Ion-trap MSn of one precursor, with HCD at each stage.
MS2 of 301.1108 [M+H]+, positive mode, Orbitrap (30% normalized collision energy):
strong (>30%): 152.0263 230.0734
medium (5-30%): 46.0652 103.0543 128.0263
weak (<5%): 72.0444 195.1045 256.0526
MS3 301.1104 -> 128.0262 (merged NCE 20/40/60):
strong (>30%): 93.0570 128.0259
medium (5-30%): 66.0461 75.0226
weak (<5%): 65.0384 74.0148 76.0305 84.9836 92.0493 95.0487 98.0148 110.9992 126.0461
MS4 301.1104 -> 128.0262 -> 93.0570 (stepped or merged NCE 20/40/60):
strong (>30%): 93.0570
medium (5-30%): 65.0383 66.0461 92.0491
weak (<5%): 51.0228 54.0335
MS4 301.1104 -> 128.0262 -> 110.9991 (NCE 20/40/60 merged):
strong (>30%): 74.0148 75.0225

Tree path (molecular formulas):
C17H18ClN2O+ -(C11H11NO)-> C6H7ClN+ -(Cl)-> C6H7N+
C17H18ClN2O+ -(C11H11NO)-> C6H7ClN+ -(H3N)-> C6H4Cl+
Q: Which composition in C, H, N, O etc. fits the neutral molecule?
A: C17H17ClN2O
Q: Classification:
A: Organoheterocyclic compounds / Benzoxazines
Q: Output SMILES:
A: c1cc2c(cc1Cl)C(C)(c1ccccc1)OC(=NCC)N2
